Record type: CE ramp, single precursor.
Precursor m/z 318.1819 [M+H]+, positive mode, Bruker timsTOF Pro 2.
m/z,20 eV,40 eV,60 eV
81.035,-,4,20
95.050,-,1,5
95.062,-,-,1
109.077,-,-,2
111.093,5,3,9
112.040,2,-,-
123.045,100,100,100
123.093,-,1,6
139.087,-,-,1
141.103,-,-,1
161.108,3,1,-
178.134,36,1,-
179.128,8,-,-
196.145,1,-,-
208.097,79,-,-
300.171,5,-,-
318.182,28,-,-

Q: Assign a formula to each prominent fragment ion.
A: 208.097 C11H14NO3+; 178.134 C10H16N3+; 123.045 C7H7O2+; 81.035 C5H5O+
Q: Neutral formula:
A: C17H23N3O3
Q: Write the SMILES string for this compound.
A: Cc1cc(C(=O)NC2CCOC2c2c(C)nn(C)c2C)c(C)o1
